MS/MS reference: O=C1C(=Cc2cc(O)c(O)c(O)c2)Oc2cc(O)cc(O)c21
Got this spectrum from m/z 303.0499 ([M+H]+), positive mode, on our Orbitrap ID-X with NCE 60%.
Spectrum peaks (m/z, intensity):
Major: [227.0707 / 229.0500 / 153.0180 / 201.0547]
Moderate: [230.0579 / 121.0282 / 68.9968 / 226.0632 / 105.0331 / 187.0390]
